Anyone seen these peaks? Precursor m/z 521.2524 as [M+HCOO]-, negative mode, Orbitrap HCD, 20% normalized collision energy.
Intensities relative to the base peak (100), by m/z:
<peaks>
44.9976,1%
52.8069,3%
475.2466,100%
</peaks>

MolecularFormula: C26H32N6O3. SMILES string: NC(=O)C1CCCN(c2ccc(C(=O)Nc3ccc(N4CCN(C(=O)C5CC5)CC4)nc3)cc2)C1.
